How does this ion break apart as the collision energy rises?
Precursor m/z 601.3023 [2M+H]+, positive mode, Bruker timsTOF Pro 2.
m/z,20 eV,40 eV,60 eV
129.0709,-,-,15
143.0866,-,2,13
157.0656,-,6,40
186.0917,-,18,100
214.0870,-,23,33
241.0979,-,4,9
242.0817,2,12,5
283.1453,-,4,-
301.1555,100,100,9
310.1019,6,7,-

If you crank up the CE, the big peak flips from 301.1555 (C17H21N2O3+) to 186.0917 (C12H12NO+).
{"formula": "C17H20N2O3", "smiles": "C1Cc2ccccc2C12CC(=O)N(CC(=O)NCCC)C2=O"}
